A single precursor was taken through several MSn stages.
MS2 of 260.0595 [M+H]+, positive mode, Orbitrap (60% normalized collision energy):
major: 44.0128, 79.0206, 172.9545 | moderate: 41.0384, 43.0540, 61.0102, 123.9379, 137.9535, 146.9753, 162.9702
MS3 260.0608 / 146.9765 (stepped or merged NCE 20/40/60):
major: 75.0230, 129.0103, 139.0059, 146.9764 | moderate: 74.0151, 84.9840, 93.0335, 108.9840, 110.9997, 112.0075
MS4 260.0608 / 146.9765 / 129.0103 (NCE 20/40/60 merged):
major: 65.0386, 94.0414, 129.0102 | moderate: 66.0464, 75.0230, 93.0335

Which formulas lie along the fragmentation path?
C12H16Cl2NO+, minus C6H11NO gives C6H5Cl2+
- Write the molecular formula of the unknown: C12H15Cl2NO
- What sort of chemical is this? Benzoic acids and derivatives
- SMILES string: CCCC(C)NC(=O)c1ccc(Cl)c(Cl)c1
